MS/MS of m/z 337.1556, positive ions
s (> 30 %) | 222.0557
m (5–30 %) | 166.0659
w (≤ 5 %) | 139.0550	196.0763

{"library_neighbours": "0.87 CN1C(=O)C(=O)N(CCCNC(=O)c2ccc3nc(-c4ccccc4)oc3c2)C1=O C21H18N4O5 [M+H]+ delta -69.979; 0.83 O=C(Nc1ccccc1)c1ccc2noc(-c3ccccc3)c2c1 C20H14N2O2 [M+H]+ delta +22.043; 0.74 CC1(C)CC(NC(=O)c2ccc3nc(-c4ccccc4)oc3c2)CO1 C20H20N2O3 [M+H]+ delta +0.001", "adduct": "[M+H]+", "candidate_formulas": "C14H26Cl2N4O (-0.1 ppm), C10H21FN8O2S (-2.7 ppm), C20H20N2O3 (+2.8 ppm); 52 CHNOPSFCl formulas within 10 ppm", "formula": "C20H20N2O3", "fragments": "222.0557 C14H8NO2+; 166.0659 C12H8N+", "groups": "amide, benzene ring", "smiles": "CC1(CNC(=O)c2ccc3nc(-c4ccccc4)oc3c2)CCCO1", "instrument": "Bruker timsTOF Pro 2", "collision_energy": "40 eV", "ccs": "186.4"}
